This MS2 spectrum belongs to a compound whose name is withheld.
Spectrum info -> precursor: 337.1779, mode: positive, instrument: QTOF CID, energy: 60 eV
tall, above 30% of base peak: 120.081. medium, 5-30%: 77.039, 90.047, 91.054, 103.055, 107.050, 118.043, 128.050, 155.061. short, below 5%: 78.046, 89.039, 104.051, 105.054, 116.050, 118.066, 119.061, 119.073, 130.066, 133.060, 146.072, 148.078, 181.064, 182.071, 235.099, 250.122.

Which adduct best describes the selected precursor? [M+H]+. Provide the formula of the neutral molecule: C18H20N6O. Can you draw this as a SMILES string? CNC(=O)c1ccc(CNc2cncc(-n3nc(C)cc3C)n2)cc1.
